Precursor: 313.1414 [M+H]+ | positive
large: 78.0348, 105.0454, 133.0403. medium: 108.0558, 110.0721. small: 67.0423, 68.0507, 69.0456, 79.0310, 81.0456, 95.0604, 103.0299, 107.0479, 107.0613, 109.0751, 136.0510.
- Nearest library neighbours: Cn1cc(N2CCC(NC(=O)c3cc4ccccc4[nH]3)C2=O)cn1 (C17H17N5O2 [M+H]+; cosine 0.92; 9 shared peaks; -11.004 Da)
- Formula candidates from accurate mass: C15H16N6O2 (+2.1 ppm), C19H20O4 (-6.5 ppm), C11H22ClFN4O3 (-7.4 ppm), C12H26ClN2O3P (-9.1 ppm), C13H26Cl2N2O2 (-9.6 ppm); 43 CHNOPSFCl formulas within 10 ppm
- Identify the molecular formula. C15H16N6O2
- Assign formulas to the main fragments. 133.0403 C7H5N2O+, 110.0721 C5H8N3+, 108.0558 C5H6N3+, 105.0454 C6H5N2+, 78.0348 C5H4N+
- Identify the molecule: 4-cyano-1-methyl-N-[1-(1-methyl-1H-pyrazol-4-yl)-2-oxopyrrolidin-3-yl]-1H-pyrrole-2-carboxamide
- Tentative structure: Cn1cc(N2CCC(NC(=O)c3cc(C#N)cn3C)C2=O)cn1
- Instrument: Bruker timsTOF Pro 2
- Which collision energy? 60 eV
- CCS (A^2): 180.9
